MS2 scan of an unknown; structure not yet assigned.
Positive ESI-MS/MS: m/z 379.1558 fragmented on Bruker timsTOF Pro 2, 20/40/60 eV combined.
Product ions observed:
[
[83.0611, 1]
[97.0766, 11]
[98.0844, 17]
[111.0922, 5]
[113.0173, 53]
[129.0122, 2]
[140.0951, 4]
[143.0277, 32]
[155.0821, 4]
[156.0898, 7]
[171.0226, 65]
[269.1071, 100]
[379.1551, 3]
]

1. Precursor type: [M+H]+
2. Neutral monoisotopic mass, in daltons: 378.1474
3. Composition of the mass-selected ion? C16H23N6O3S+
4. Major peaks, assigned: 269.1071 C11H17N4O2S+; 143.0277 C5H7N2OS+; 113.0173 C4H5N2S+
5. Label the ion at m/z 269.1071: C11H17N4O2S+
6. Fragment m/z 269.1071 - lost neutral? C5H6N2O
7. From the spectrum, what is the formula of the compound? C16H22N6O3S
8. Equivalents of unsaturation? 9
9. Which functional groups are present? amide, tertiary amine, piperazine
10. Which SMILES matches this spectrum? Cc1nnc(COCC(=O)N2CCN(C)C(c3nc(C4CC4)no3)C2)s1
